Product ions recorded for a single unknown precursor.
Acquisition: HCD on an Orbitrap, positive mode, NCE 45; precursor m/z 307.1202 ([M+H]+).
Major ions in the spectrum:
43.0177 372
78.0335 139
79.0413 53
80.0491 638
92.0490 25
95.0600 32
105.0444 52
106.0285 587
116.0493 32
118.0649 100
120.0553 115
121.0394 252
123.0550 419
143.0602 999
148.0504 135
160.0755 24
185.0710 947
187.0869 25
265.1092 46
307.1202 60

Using [M+H]+, the arithmetic 307.1202 - 1.0073 gives 306.1129 Da for M.
There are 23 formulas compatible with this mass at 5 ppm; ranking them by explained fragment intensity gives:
C14H15FN4O3 +0.3 ppm, 100%
C8H16FN8O2P +3.7 ppm, 100%
C17H14N4O2 +4.1 ppm, 100%
C15H19N2O3P -1.3 ppm, 95%
Candidate C17H14N4O2 preferred (+4.1 ppm, RDBE 13); candidates such as C14H15FN4O3 achieve the same coverage only with more heteroatom kinds.
Here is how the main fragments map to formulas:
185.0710 C11H9N2O+, loss of C6H6N2O
148.0504 C7H6N3O+, loss of C10H9NO
143.0602 C9H7N2+, loss of C8H8N2O2
123.0550 C6H7N2O+, loss of C11H8N2O
121.0394 C6H5N2O+, loss of C11H10N2O
106.0285 C6H4NO+, loss of C11H11N3O
80.0491 C5H6N+, loss of C12H9N3O2
78.0335 C5H4N+, loss of C12H11N3O2
43.0177 C2H3O+, loss of C15H12N4O
Explained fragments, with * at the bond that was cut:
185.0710 *N=Cc1c[nH]c2ccc(C(C)=O)cc12
148.0504 *C=NNC(=O)c1ccncc1
143.0602 *N=Cc1c[nH]c2ccc(*)cc12
123.0550 *NC(=O)c1ccncc1
Conclusion: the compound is CC(=O)c1ccc2[nH]cc(C=NNC(=O)c3ccncc3)c2c1, formula C17H14N4O2.
Stereo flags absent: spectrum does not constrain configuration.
